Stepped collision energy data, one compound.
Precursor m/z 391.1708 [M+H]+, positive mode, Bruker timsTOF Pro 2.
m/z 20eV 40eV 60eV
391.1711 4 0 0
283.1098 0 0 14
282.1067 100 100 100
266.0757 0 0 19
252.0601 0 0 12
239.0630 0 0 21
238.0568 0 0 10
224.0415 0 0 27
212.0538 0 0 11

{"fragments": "282.1067 C16H16N3S+, 266.0757 C15H12N3S+, 252.0601 C14H10N3S+, 239.0630 C14H11N2S+, 238.0568 C14H10N2S+, 224.0415 C13H8N2S+", "formula": "C21H22N6S", "smiles": "Cc1ccc(-c2csc3ncnc(NCCn4cnnc4C4CC4)c23)cc1C"}
